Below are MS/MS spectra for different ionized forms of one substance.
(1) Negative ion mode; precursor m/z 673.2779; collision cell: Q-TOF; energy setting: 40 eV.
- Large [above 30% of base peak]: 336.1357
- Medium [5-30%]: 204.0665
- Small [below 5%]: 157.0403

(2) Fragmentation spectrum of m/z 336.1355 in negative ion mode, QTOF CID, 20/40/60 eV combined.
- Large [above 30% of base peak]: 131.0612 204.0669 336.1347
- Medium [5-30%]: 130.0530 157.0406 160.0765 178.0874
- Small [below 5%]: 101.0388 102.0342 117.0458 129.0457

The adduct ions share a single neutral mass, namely 337.1426 from 673.2779 as [2M-H]-, 337.1428 from 336.1355 as [M-H]-.
1. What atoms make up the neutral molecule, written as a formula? C19H19N3O3
2. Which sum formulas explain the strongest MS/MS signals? from the [M-H]- precursor, 204.0669 C11H10NO3-; 178.0874 C10H12NO2-; 160.0765 C10H10NO-; 157.0406 C9H5N2O-; 131.0612 C8H7N2-
3. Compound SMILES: CC(Cc1ccc(NC(=O)Cc2n[nH]c3ccccc23)cc1)C(=O)O
